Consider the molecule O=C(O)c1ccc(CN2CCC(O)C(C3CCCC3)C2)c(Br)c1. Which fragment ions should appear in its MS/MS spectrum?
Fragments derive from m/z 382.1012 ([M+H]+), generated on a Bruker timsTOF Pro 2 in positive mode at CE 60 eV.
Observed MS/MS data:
(78.0462 8), (81.0715 5), (92.0257 3), (106.0410 19), (127.0568 5), (134.0366 4), (166.9486 5), (184.9601 100), (212.9554 83)
Ion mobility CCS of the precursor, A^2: 181.1
